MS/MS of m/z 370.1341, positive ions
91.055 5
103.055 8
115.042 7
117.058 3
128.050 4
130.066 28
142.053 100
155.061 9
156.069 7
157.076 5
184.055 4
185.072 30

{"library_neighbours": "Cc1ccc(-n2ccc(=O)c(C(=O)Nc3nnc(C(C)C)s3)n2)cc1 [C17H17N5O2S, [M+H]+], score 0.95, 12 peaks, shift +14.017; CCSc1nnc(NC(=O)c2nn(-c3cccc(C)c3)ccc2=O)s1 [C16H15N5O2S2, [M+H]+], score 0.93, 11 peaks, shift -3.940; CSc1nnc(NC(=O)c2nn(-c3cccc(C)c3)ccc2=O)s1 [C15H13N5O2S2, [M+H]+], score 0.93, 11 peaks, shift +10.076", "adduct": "[M+H]+", "formula": "C18H19N5O2S", "fragments": "185.072 C11H9N2O+, 155.061 C10H7N2+, 142.053 C9H6N2+", "smiles": "N(C(=O)c1nn(-c2ccc(C)cc2)ccc1=O)c1nnc(CC(C)C)s1", "name": "1-(4-methylphenyl)-N-[5-(2-methylpropyl)-1,3,4-thiadiazol-2-yl]-4-oxo-1,4-dihydropyridazine-3-carboxamide", "instrument": "Bruker timsTOF Pro 2", "collision_energy": "60 eV", "ccs": "193.9"}
